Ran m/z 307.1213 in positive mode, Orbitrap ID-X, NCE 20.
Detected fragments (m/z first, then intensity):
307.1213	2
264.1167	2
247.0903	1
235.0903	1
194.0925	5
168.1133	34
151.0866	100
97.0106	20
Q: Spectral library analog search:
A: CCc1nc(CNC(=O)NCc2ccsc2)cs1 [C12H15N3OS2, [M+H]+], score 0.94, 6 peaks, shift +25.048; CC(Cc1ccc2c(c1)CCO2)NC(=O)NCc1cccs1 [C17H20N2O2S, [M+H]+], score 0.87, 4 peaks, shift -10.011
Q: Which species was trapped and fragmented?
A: [M+H]+
Q: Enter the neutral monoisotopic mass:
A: 306.1150
Q: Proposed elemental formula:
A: C14H18N4O2S
Q: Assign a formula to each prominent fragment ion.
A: 168.1133 C8H14N3O+; 151.0866 C8H11N2O+; 97.0106 C5H5S+
Q: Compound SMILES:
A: Cn1nc(CNC(=O)NCc2cccs2)c2c1CCOC2
